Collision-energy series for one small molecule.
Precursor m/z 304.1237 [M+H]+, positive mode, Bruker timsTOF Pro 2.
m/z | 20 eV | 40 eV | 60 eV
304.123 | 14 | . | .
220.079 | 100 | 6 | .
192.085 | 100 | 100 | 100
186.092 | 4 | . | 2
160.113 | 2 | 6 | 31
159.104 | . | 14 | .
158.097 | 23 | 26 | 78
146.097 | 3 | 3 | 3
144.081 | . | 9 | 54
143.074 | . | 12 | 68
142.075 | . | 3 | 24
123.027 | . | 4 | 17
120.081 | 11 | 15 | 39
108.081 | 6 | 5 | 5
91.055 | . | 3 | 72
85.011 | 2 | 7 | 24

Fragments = 220.079 C12H14NOS+, 192.085 C11H14NS+, 160.113 C11H14N+, 159.104 C11H13N+, 158.097 C11H12N+, 144.081 C10H10N+, 143.074 C10H9N+, 120.081 C8H10N+
Formula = C14H17N5OS
Smiles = Cc1ccc(N2CCCC(Sc3nnnn3C)C2=O)cc1
